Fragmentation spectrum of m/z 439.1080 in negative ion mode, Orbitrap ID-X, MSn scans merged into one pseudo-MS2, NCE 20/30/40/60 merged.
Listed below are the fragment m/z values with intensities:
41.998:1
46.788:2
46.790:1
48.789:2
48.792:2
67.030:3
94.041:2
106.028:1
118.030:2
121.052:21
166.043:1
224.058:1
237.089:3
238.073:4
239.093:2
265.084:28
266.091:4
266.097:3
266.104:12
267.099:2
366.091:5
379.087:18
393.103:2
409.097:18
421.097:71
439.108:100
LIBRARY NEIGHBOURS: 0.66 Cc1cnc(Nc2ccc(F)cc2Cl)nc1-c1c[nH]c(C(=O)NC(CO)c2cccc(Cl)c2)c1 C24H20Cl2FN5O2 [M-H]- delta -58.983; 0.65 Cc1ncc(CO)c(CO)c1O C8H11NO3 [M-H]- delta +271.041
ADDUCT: [M-H]-
FORMULA: C21H18ClFN6O2
FRAGMENTS: 421.097 C21H15ClFN6O-, 409.097 C20H15ClFN6O-, 265.084 C13H9N6O-
NEUTRAL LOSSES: H2O (water) to 421.097, CH2O (formaldehyde) to 409.097
RDBE: 15
CLASS: Pyrimidines and pyrimidine derivatives
GROUPS: alcohol; benzene ring; pyridine; pyrazole; pyrimidine; aryl fluoride; aryl chloride
SMILES: Cn1nccc1Nc1nccc(-c2ccn(C(CO)c3ccc(Cl)c(F)c3)c(=O)c2)n1
NAME: Ravoxertinib
